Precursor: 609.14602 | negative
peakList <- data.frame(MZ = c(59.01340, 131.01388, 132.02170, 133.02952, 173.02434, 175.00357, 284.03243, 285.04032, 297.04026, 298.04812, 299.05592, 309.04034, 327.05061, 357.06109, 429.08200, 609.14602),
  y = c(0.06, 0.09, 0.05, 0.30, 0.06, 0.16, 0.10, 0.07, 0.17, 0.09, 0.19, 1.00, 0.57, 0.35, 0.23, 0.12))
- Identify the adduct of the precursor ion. [M-H]-
- Neutral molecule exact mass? 610.1534
- Assigned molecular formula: C27H30O16
- Major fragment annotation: 429.08200 C21H17O10-, 357.06109 C18H13O8-, 327.05061 C17H11O7-, 309.04034 C17H9O6-, 133.02952 C8H5O2-
- What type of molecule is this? Flavonoids
- To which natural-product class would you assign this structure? Shikimates and Phenylpropanoids; Flavonoids; Flavones
- Substructures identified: phenol, alcohol, glycoside, benzene ring
- Identify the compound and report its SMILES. O=c1cc(-c2ccc(O)c(O)c2)oc2c(C3OC(CO)C(O)C(O)C3OC3OC(CO)C(O)C(O)C3O)c(O)cc(O)c12
- Give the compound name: 2''-O-beta-L-galactopyranosylorientin
- What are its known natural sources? Trollius ledebouri, Cannabis sativa
- MS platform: Orbitrap ID-X, MSn scans merged into one pseudo-MS2
- Collision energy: NCE 20/30/40/45/60 merged
